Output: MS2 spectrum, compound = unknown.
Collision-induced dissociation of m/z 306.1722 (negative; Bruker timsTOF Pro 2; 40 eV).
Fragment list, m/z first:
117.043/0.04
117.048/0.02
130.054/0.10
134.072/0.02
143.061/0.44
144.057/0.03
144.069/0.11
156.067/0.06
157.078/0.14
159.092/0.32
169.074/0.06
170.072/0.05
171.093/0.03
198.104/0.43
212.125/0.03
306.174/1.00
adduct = [M-H]-
formula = C18H21N5
groups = tertiary amine; aniline nitrogen; benzene ring; pyridine; piperidine; imidazole
smiles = Nc1cc(CN2CCC(c3nc4ccccc4[nH]3)CC2)ccn1
name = 4-{[4-(1H-1,3-benzodiazol-2-yl)piperidin-1-yl]methyl}pyridin-2-amine
